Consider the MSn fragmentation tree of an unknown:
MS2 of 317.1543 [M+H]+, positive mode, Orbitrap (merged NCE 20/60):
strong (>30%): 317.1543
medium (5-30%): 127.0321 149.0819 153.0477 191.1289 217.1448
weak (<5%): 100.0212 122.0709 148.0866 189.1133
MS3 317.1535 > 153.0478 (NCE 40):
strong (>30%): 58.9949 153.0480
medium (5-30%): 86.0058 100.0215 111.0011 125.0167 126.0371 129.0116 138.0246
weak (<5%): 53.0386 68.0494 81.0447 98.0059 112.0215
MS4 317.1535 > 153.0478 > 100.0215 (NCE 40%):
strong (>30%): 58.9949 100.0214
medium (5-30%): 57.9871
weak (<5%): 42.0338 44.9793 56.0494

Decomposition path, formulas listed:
C15H21N6S+ -(C8H12N4)-> C7H9N2S+ -(C3H3N)-> C4H6NS+
1. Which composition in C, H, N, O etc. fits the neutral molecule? C15H20N6S
2. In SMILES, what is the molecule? c1cc(N2CCN(c3nccs3)CC2)nc(N2CCCC2)n1
